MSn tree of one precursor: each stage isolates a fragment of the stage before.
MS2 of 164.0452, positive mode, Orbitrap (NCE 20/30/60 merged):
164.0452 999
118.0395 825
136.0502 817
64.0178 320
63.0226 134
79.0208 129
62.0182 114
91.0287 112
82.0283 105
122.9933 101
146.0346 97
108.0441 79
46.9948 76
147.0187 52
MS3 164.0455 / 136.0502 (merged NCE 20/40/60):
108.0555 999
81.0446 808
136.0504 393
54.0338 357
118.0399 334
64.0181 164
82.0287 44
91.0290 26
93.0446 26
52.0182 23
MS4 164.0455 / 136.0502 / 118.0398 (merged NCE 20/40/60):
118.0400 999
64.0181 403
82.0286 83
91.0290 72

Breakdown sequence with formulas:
C7H6N3O2+, minus CO gives C6H6N3O+, minus H2O gives C6H4N3+
Adduct	[M+H]+
Formula	C7H5N3O2
Smiles	OC(=O)c1cnn2ncccc12
Name	Pyrazolo[1,5-b]pyridazine-3-carboxylic acid
